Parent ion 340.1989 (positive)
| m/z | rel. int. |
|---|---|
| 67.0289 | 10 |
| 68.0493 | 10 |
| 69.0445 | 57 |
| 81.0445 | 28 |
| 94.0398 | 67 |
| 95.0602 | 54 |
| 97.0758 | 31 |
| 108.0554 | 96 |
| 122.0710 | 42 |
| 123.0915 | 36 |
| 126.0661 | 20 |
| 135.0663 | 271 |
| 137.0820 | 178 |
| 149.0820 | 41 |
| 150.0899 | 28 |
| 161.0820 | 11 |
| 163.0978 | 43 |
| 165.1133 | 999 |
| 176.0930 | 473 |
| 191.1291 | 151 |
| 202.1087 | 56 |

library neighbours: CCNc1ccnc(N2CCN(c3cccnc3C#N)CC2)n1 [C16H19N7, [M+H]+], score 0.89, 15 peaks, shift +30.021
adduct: [M+H]+
formula: C16H21N9
precursor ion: C16H22N9+
fragments: 202.1087 C10H12N5+; 191.1291 C10H15N4+; 176.0930 C8H10N5+; 165.1133 C8H13N4+; 137.0820 C6H9N4+; 135.0663 C6H7N4+; 108.0554 C5H6N3+; 94.0398 C4H4N3+
rdbe: 11
groups: piperazine, pyrimidine
smiles: CCNc1ccnc(N2CCN(c3nccn4c(C)nnc34)CC2)n1
instrument: Orbitrap ID-X
collision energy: 60% (normalized)
